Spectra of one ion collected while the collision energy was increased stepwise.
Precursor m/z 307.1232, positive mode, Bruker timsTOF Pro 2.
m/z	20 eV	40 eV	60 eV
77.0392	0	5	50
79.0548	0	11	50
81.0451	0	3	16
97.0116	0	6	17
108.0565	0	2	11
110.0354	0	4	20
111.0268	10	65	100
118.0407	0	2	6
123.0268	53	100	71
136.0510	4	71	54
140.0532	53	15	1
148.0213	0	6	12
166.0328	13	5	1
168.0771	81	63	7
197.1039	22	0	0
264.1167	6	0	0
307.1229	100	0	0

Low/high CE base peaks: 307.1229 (C14H19N4O2S+) / 111.0268 (C6H7S+).
{"adduct": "[M+H]+", "formula": "C14H18N4O2S", "smiles": "COCCn1ccc(NC(=O)N2CCc3sccc3C2)n1", "name": "N-[1-(2-methoxyethyl)-1H-pyrazol-3-yl]-4H,5H,6H,7H-thieno[3,2-c]pyridine-5-carboxamide"}
